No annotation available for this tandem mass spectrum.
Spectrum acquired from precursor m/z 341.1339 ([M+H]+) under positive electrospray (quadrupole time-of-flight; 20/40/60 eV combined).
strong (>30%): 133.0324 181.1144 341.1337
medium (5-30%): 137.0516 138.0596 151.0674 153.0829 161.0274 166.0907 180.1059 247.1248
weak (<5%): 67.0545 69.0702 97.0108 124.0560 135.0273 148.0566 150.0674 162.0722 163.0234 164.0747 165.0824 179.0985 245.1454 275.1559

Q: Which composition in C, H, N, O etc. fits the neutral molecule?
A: C16H21FN2O3S
Q: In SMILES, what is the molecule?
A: CN1CCCN(C(=O)CC2CCS(=O)(=O)C2)c2cc(F)ccc21
